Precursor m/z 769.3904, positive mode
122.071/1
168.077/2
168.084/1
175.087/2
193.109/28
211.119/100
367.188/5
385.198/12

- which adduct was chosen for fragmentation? [2M+H]+
- Monoisotopic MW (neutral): 384.1910
- Give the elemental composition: C19H24N6O3
- In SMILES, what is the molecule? Cc1ccc(-c2nnc(C(C)Nc3cnn(CC(=O)NCCO)c3)o2)cc1C
- Instrument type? Bruker timsTOF Pro 2
- Collision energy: 40 eV
- Collision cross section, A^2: 274.6
